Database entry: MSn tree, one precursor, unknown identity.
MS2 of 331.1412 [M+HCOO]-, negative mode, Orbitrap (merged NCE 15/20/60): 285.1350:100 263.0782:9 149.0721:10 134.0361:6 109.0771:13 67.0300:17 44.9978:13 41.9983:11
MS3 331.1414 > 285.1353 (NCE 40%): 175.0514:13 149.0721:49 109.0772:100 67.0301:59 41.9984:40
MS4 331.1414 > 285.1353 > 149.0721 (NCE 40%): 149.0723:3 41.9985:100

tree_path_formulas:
C16H19N4O4- -(CH2O2)-> C15H17N4O2- -(C7H8N2O)-> C8H9N2O-
Composition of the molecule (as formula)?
C15H18N4O2
Structural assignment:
Cc1ccc(C(N)=O)cc1NC(=O)c1cnn(C(C)C)c1
